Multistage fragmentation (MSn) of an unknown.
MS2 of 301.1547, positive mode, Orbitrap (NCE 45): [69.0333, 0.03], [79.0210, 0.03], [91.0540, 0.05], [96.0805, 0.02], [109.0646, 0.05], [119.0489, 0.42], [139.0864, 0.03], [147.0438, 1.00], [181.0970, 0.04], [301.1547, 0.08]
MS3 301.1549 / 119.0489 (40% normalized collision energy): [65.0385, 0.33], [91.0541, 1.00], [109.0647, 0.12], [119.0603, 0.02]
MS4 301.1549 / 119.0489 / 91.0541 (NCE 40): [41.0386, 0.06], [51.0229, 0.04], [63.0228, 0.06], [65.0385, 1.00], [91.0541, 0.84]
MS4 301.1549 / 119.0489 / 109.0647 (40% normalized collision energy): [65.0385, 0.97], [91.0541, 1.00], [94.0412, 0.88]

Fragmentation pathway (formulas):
C17H21N2O3+, minus C9H14N2O2 gives C8H7O+, minus CO gives C7H7+
{"adduct": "[M+H]+", "formula": "C17H20N2O3", "smiles": "O1Cc2ccc(C(=O)N3CCC4(CC3)CNC(=O)C4)cc2C1"}
